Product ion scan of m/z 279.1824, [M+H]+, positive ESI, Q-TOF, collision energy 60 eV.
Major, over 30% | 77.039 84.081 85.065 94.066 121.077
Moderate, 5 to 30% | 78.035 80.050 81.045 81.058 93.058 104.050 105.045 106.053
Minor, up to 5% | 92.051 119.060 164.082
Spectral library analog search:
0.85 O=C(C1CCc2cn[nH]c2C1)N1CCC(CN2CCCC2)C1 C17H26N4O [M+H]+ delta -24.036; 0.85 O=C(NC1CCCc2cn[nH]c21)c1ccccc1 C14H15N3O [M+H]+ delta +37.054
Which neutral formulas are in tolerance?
C11H23FN4O3 (-1.1 ppm), C14H22N4O2 (+3.0 ppm), C13H26O6 (+7.9 ppm); 9 CHNOPSFCl formulas within 10 ppm
Candidate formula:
C14H22N4O2
Report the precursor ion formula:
C14H23N4O2+
Annotated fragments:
121.077 C7H9N2+; 94.066 C6H8N+; 85.065 C5H9O+; 84.081 C5H10N+; 81.045 C4H5N2+
Tentative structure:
COC1CC(N(C)C(=O)NC2CCc3[nH]ncc3C2)C1
